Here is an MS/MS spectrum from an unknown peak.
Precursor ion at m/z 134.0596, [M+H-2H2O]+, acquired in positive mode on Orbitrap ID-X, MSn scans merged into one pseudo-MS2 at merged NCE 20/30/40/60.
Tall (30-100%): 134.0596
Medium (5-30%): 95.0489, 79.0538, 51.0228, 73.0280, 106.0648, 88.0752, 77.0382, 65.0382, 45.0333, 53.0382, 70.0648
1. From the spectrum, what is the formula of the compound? C8H11NO3
2. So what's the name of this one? pyridoxine
3. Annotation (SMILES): Cc1ncc(CO)c(CO)c1O
4. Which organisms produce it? Homo sapiens, Escherichia coli
